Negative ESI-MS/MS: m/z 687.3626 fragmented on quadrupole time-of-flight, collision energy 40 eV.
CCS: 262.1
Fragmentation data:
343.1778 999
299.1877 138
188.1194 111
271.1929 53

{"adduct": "[2M-H]-", "formula": "C18H24N4O3", "fragments": "343.1778 C18H23N4O3-, 299.1877 C17H23N4O-, 271.1929 C16H23N4-, 188.1194 C11H14N3-", "smiles": "Cc1nn(C)c2nc(C(C)C)cc(C(=O)NC3(C(=O)O)CCCC3)c12"}
